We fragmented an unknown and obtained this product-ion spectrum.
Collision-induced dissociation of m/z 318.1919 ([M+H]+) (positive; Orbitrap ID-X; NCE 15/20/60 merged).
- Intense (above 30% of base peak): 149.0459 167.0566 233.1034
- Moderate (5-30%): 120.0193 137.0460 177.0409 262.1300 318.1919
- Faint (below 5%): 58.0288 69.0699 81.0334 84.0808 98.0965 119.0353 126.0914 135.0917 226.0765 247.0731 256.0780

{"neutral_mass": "317.1852", "neutral_losses": "C4H8 (butene) to 262.1300", "formula": "C16H23N5O2", "rdbe": "8", "groups": "amide; pyrazole; pyrimidine", "smiles": "C1(NC(=O)Cn2cnc3c(cnn3C(C)(C)C)c2=O)CCCC1"}
